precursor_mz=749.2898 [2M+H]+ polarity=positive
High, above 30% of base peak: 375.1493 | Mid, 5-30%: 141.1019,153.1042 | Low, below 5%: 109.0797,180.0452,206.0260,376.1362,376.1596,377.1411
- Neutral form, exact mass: 374.1413
- Give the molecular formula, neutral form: C18H22N4O3S
- Assigned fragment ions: 141.1019 C7H13N2O+
- Which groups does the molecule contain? amide; methoxy; furan; pyrazole; thiazole
- Resolved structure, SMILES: CCc1nn(C)c(OC)c1CNC(=O)c1sc(-c2ccc(C)o2)nc1C
- MS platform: Bruker timsTOF Pro 2
- Collision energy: 40 eV
- Collision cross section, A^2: 279.4
